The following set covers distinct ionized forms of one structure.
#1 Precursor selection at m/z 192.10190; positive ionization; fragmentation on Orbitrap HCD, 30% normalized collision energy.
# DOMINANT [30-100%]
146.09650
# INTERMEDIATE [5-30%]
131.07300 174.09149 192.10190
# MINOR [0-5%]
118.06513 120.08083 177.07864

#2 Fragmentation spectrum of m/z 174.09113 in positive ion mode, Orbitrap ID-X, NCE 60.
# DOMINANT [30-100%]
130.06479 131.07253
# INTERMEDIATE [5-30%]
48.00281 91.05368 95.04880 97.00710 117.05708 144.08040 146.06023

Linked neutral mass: 191.0946 from 192.10190 as [M+H]+; 191.0944 from 174.09113 as [M+H-H2O]+
Molecular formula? C11H13NO2. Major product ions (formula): from the [M+H-H2O]+ precursor, 144.08040 C10H10N+, 131.07253 C9H9N+, 130.06479 C9H8N+, 117.05708 C8H7N+, 91.05368 C7H7+. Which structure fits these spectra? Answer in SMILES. CN1CC(C(=O)O)Cc2ccccc21.
